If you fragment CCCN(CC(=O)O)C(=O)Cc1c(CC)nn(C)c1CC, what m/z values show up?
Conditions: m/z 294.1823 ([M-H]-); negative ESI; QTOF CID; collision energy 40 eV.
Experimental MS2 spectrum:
116.072   100
162.080   11
177.103   6
